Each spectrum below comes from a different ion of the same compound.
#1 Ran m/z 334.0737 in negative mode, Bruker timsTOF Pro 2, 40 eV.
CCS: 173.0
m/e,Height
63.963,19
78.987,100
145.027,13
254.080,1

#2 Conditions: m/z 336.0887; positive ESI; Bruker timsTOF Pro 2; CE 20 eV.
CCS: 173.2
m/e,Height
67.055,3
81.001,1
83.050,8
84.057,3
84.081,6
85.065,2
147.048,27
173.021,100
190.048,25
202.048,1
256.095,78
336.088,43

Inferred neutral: 335.0810 from 334.0737 as [M-H]-, 335.0814 from 336.0887 as [M+H]+
Q: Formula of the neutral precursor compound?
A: C14H16F3NO3S
Q: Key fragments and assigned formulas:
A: from the [M+H]+ precursor, 256.095 C13H13F3NO+, 190.048 C8H7F3NO+, 173.021 C8H4F3O+, 147.048 C6H11O2S+, 83.050 C5H7O+
Q: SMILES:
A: CS(=O)(=O)CC1(CNC(=O)c2ccc(C(F)(F)F)cc2)CC1
